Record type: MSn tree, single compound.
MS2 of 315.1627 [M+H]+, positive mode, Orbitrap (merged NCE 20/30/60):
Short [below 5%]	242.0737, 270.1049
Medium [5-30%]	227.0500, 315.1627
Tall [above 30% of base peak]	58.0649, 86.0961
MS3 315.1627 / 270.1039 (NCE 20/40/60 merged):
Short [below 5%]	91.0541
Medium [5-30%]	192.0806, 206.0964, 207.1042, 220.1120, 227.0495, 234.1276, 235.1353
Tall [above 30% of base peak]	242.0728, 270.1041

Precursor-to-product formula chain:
C19H24ClN2+, minus C2H7N gives C17H17ClN+
{"formula": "C19H23ClN2", "class": "Dibenzazepines", "smiles": "CN(C)CCCN1c2ccccc2CCc2ccc(Cl)cc21", "name": "clomipramine"}
